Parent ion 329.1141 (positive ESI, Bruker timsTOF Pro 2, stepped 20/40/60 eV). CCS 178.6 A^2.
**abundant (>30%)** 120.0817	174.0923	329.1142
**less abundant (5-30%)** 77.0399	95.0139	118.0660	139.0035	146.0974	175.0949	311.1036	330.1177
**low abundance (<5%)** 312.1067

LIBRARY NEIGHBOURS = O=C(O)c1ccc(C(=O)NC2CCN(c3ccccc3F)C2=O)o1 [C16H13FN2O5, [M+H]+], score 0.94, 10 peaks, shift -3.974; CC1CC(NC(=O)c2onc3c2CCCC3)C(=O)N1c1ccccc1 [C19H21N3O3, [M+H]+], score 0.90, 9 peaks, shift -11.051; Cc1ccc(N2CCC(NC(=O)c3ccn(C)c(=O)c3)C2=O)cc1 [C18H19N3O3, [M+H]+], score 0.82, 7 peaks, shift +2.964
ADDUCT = [M+H]+
CANDIDATE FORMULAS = C17H16N2O5 (+2.7 ppm), C15H18F2N2O2S (+3.4 ppm), C15H13FN6O2 (-4.8 ppm), C13H22ClFO6 (-6.3 ppm), C14H26ClFOS2 (-9.0 ppm); 67 CHNOPSFCl formulas within 10 ppm
FORMULA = C17H16N2O5
GROUPS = carboxylic acid, amide, lactam, benzene ring, furan
SMILES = CC1CC(NC(=O)c2ccc(C(=O)O)o2)C(=O)N1c1ccccc1
